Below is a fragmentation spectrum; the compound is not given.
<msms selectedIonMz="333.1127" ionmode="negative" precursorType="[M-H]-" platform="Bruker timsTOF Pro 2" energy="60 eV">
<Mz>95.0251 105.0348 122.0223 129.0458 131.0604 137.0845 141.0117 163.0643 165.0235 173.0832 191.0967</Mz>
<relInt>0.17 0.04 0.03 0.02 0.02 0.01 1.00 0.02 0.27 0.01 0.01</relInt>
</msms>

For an [M-H]- ion, the uncharged species has mass 333.1127 + 1.0073 = 334.1200 Da.
The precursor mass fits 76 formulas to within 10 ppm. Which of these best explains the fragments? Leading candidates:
C11H16F2N6O4 -0.4 ppm, 100%
C16H19ClN4O2 +1.0 ppm, 100%
C9H19ClN10S -1.1 ppm, 100%
Product-ion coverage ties C16H19ClN4O2 with C11H16F2N6O4; formula assigned as C16H19ClN4O2 (+1.0 ppm, RDBE 9).
The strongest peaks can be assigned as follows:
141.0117 C7H6ClO-, loss of C9H12N4O
105.0348 C7H5O-, loss of C9H13ClN4O
Solution: 2-(2-chloro-5-methylphenoxy)-N-{5H,6H,7H,8H-[1,2,4]triazolo[4,3-a]pyridin-3-yl}propanamide (C16H19ClN4O2), SMILES Cc1ccc(Cl)c(OC(C)C(=O)Nc2nnc3n2CCCC3)c1.
